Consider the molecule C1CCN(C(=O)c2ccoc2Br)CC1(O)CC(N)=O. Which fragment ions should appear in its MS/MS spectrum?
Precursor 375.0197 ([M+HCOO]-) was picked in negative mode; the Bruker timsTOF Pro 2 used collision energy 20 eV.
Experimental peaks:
mz,intensity
78.9181,45
190.0517,12
192.0675,100
269.9789,16
329.0136,39
331.0156,10
CCS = 171.9
